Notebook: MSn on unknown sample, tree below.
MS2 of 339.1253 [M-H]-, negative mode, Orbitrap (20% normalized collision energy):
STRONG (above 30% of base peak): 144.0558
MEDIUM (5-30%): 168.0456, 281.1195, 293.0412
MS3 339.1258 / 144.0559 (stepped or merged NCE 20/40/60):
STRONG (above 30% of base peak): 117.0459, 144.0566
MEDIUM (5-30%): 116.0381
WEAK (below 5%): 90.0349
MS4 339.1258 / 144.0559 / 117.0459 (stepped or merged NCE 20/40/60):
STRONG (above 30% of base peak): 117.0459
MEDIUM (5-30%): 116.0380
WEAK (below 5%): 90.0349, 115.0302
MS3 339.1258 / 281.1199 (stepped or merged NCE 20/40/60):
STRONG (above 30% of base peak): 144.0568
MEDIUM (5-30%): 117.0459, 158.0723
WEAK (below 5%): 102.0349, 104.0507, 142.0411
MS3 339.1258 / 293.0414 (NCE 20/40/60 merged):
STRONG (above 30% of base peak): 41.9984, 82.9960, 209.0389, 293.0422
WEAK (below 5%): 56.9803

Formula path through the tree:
C18H16FN4O2-, minus C10H10FNO2 gives C8H6N3-, minus CHN gives C7H5N2-
C18H16FN4O2-, minus C2H2O2 gives C16H14FN4-
FORMULA	C18H17FN4O2
SMILES	O=C(COc1ccc(F)cc1)NCCn1cc(-c2ccncc2)cn1
